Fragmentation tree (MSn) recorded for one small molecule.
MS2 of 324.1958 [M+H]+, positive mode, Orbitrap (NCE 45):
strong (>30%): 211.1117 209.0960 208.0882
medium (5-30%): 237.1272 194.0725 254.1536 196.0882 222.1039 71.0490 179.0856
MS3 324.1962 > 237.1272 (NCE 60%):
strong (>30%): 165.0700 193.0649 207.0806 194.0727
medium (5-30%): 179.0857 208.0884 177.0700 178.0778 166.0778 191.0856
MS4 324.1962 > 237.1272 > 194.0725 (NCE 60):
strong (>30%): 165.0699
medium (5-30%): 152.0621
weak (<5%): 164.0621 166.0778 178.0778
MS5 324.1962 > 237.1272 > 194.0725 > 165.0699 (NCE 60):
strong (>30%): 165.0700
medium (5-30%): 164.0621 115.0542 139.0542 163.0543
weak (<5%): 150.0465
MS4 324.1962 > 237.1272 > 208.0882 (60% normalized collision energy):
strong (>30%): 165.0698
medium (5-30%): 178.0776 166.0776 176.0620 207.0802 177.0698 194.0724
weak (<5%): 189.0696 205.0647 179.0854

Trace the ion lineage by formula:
C21H26NO2+ -(C4H9NO)-> C17H17O+ -(C3H7)-> C14H10O+ -(CHO)-> C13H9+
C21H26NO2+ -(C4H9NO)-> C17H17O+ -(C2H5)-> C15H12O+
- Formula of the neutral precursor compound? C21H25NO2
- Structural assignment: CCCC(=O)N1CCc2c(-c3ccc(OC)cc3)cccc2C1C
- Give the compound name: 1-[5-(4-METHOXYPHENYL)-1-METHYL-1,2,3,4-TETRAHYDROISOQUINOLIN-2-YL]BUTAN-1-ONE
